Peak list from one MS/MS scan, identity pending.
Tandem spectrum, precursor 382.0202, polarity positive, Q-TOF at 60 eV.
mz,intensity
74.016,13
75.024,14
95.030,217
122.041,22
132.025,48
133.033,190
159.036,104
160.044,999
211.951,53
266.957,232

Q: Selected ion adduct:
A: [M+H]+
Q: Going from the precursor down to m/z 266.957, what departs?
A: C5H9NO2
Q: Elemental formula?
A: C15H13BrFN3O3
Q: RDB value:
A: 10
Q: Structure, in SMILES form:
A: C(=O)(O)CN(C(=O)c1nn(-c2ccc(F)cc2)cc1Br)C1CC1
